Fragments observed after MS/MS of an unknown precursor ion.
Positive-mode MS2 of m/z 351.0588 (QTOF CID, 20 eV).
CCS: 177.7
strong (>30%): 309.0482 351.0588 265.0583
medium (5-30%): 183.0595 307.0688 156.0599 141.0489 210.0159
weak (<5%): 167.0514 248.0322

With [M+H]+ as the ion type, we get M = 351.0588 - 1.0073 = 350.0515.
Accurate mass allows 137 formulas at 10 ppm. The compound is C14H14N4O3S2 (+2.3 ppm, 10 rings plus double bonds).
Fragment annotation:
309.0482 C12H13N4O2S2+, loss of ketene (C2H2O)
307.0688 C13H15N4OS2+, loss of CO2
265.0583 C11H13N4S2+, loss of C3H2O3
183.0595 C8H11N2OS+, loss of C6H4N2O2S
141.0489 C6H9N2S+, loss of C8H6N2O3S
Explained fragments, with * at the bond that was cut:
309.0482 *N(CC)c1nc(Cn2nc(-c3cccs3)oc2=O)cs1
183.0595 *Cc1csc(N(CC)C(C)=O)n1
141.0489 *Cc1csc(N(*)CC)n1
The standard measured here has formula C14H14N4O3S2 and structure CCN(C(C)=O)c1nc(Cn2nc(-c3cccs3)oc2=O)cs1.
